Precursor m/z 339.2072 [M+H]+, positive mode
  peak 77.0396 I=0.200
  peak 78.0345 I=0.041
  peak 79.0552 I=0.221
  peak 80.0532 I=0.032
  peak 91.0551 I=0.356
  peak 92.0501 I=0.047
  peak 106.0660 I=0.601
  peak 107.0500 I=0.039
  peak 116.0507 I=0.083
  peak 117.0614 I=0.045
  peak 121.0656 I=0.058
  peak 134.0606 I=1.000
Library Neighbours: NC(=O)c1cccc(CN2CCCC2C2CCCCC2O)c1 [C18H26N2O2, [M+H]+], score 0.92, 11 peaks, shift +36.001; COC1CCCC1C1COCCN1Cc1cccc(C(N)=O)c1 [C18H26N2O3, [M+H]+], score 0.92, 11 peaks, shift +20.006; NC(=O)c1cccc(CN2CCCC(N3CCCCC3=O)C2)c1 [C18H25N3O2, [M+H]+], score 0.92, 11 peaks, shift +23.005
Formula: C21H26N2O2
Precursor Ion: C21H27N2O2+
Diagnostic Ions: 91.0551 = benzyl/tropylium, 77.0396 = phenyl
Smiles: COc1ccccc1C1CC(C)CCN1Cc1cccc(C(N)=O)c1
Instrument: Bruker timsTOF Pro 2
Collision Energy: 60 eV
Ccs: 180.1
